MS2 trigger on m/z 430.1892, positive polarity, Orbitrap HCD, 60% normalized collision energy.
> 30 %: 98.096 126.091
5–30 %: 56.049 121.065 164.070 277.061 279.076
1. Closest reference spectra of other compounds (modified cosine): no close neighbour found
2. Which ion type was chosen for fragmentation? [M+H]+
3. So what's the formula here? C23H28ClN3O3
4. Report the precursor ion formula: C23H29ClN3O3+
5. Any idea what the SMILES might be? COc1cccc(CNC(=O)C2(C)CCN(C(=O)Nc3ccc(C)c(Cl)c3)CC2)c1
6. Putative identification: N1-(3-CHLORO-4-METHYLPHENYL)-N4-[(3-METHOXYPHENYL)METHYL]-4-METHYLPIPERIDINE-1,4-DICARBOXAMIDE
